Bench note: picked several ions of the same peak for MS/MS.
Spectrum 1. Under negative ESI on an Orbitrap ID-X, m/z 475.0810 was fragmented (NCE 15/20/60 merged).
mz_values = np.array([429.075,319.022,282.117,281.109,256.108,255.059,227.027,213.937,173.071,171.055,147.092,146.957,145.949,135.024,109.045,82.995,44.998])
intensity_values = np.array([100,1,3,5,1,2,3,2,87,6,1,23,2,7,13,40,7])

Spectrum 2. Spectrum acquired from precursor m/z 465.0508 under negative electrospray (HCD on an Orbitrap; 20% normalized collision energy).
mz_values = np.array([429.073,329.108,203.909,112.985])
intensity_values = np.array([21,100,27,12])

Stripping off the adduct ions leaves 430.0828 from 475.0810 as [M+HCOO]-; 430.0814 from 465.0508 as [M+Cl]-.
1. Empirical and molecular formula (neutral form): C21H19FN2O3S2
2. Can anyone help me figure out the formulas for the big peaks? from the [M+HCOO]- precursor, 429.075 C21H18FN2O3S2-; 82.995 C4H3S-
3. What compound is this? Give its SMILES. O=C(Cc1ccc(F)cc1)Nc1ccc2c(c1)N(S(=O)(=O)c1cccs1)CCC2
